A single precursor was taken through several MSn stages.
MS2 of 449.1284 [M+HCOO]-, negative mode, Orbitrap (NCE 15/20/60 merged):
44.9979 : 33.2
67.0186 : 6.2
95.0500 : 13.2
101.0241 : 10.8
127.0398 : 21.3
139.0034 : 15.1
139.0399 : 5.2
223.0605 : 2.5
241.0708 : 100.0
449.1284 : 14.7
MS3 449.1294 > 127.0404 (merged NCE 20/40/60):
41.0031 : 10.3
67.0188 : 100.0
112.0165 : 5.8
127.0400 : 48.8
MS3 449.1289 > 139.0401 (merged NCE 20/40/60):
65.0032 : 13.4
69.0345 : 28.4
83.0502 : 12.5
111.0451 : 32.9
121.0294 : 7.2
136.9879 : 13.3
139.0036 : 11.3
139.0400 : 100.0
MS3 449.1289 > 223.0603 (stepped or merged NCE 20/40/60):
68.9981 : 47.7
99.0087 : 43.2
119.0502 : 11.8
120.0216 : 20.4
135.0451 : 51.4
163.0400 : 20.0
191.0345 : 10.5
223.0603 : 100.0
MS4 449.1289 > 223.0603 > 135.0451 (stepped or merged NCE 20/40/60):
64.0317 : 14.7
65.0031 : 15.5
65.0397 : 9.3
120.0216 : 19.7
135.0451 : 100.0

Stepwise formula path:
C18H25O13- -(C12H18O10)-> C6H7O3-
C18H25O13- -(C11H18O10)-> C7H7O3-
C18H25O13- -(C7H14O8)-> C11H11O5- -(C3H4O3)-> C8H7O2-
Give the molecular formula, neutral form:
C17H24O11
2D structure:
COC(=O)C1=COC(OC2OC(CO)C(O)C(O)C2O)C2C(C)CC(=O)C12O
Common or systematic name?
Hastatoside
Known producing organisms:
Verbena officinalis, Penstemon secundiflorus and others
